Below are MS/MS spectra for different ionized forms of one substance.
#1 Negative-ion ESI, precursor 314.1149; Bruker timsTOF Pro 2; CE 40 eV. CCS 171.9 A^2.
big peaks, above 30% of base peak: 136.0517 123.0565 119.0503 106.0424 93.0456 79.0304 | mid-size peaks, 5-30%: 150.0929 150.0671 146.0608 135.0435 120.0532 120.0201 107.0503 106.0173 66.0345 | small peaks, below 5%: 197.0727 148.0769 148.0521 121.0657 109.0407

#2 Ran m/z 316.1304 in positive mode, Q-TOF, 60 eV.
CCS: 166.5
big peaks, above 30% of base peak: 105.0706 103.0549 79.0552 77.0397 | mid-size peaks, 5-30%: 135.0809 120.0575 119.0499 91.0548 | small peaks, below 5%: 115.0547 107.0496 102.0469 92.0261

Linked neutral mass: 315.1222 from 314.1149 as [M-H]-; 315.1231 from 316.1304 as [M+H]+
Formula: C16H17N3O4
Fragments: from the [M-H]- precursor, 136.0517 C6H6N3O-; 119.0503 C8H7O-; 106.0424 C5H4N3-; 93.0456 C5H5N2-; 79.0304 C4H3N2-
Smiles: COc1ccccc1CCN(C)C(=O)c1cnc(C(=O)O)cn1
Name: 5-{[2-(2-methoxyphenyl)ethyl](methyl)carbamoyl}pyrazine-2-carboxylic acid
